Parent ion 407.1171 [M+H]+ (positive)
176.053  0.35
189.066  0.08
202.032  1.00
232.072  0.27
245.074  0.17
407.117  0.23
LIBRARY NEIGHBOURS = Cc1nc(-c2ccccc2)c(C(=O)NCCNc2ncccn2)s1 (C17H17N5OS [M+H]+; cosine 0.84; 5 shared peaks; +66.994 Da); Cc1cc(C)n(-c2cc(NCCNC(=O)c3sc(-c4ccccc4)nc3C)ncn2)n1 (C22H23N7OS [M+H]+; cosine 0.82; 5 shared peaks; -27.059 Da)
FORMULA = C21H18N4O3S
SMILES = Cc1nc(-c2ccccc2)sc1C(=O)NCCn1nc(-c2ccco2)ccc1=O
INSTRUMENT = Orbitrap ID-X
COLLISION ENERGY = NCE 20%
